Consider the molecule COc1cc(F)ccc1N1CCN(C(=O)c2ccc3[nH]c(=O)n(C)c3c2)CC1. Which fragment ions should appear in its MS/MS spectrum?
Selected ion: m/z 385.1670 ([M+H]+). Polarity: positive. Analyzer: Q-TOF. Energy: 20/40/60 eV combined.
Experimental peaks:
mz=92.050; RelativeIntensity=3
mz=119.061; RelativeIntensity=13
mz=147.056; RelativeIntensity=38
mz=175.051; RelativeIntensity=100
mz=211.124; RelativeIntensity=7
mz=385.167; RelativeIntensity=12
CCS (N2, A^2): 200.1
